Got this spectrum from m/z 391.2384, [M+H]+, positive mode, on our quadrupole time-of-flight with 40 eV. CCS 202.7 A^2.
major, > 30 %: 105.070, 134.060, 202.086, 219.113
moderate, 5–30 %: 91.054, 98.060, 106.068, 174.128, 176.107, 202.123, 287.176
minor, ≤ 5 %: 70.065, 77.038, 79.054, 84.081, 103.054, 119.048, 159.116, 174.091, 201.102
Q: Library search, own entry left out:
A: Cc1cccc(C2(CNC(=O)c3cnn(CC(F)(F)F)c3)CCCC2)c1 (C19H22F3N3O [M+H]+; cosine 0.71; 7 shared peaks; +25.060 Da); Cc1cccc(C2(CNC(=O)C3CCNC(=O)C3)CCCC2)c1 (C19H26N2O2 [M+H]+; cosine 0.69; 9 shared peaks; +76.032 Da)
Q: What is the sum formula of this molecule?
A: C25H30N2O2
Q: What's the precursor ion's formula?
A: C25H31N2O2+
Q: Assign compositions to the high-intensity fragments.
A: 202.086 C12H12NO2+; 134.060 C8H8NO+; 105.070 C8H9+
Q: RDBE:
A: 12
Q: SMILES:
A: CC(c1ccccc1)N(C(=O)c1ccc(CN2CCCC2=O)cc1)C1CCCC1
